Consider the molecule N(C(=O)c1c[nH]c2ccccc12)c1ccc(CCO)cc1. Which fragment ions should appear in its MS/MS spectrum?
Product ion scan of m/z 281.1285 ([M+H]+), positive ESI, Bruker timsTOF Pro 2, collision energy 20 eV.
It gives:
MAJOR (> 30 %): 281.130 [C17H17N2O2+]; 144.045 [C9H6NO+]; 120.081 [C8H10N+] | MODERATE (5–30 %): 138.092 [C8H12NO+]; 118.066 [C8H8N+]
